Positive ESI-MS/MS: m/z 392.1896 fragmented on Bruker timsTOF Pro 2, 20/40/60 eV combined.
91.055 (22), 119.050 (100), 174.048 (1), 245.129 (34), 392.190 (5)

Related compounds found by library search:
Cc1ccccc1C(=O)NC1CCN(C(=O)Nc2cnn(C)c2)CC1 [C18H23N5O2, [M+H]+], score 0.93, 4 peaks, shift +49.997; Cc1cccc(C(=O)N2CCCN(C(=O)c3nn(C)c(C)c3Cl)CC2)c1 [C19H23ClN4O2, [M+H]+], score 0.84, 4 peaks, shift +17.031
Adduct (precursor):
[M+H]+
Which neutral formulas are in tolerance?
C16H32F3NO2S2 (-0.8 ppm), C19H23F2N5O2 (+0.9 ppm), C15H31F2NO6S (-4.3 ppm), C19H32ClFNO2P (-5.1 ppm), C11H28ClF2N9S (-5.6 ppm); 78 CHNOPSFCl formulas within 10 ppm
Predicted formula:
C19H23F2N5O2
Please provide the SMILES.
Cc1ccc(C(=O)NC2CCN(C(=O)Nc3cnn(CC(F)F)c3)CC2)cc1
